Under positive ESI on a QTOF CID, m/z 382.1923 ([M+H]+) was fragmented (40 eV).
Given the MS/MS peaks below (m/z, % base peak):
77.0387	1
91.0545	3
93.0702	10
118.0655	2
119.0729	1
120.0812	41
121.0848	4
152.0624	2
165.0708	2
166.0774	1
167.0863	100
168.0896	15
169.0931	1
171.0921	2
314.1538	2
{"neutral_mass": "381.1841", "candidate_formulas": "C12H22F3N9O2 (+0.4 ppm), C25H23N3O (+2.4 ppm), C18H20FN9 (+6.4 ppm); 60 CHNOPSFCl formulas within 10 ppm", "formula": "C25H23N3O", "name": "2,2-diphenyl-N-({4-[(1H-pyrazol-1-yl)methyl]phenyl}methyl)acetamide", "smiles": "O=C(NCc1ccc(Cn2cccn2)cc1)C(c1ccccc1)c1ccccc1"}
